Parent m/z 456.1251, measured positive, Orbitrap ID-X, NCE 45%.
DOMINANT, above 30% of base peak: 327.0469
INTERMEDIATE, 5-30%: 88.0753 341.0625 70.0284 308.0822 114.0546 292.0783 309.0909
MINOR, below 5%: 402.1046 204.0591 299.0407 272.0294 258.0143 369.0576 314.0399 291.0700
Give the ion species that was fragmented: [M+H]+. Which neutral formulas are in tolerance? C20H18FN7O3S (+0.5 ppm), C22H22ClN5O2S (-1.0 ppm), C15H25Cl2FN7O2P (+2.2 ppm); 140 CHNOPSFCl formulas within 5 ppm. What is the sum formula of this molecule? C22H22ClN5O2S. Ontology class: Thienodiazepines. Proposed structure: Cc1nnc2n1-c1sc(CCC(=O)N3CCOCC3)cc1C(c1ccccc1Cl)=NC2. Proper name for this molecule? Apafant.
